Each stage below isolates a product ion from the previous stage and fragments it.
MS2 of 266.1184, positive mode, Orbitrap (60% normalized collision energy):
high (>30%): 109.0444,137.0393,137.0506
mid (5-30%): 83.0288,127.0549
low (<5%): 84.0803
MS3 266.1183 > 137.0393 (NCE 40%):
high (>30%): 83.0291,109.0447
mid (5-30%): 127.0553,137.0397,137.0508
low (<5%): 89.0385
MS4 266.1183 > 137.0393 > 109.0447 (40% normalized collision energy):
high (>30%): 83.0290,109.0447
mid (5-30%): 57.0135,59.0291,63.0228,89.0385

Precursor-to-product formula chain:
C14H17FNO3+ -(C6H11NO2)-> C8H6FO+ -(CO)-> C7H6F+
ADDUCT: [M+H]+
FORMULA: C14H16FNO3
SMILES: Cc1cc(C(=O)N2CCCC(C(=O)O)C2)ccc1F
